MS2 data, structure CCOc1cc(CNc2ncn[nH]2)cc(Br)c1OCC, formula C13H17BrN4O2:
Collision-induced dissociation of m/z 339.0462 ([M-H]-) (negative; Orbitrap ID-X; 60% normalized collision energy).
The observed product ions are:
78.918   100 = Br-; 82.028   70 = C2H2N4-; 95.036   4 = C3H3N4-; 185.046   4; 187.062   8; 201.041   4; 202.049   10; 203.057   5
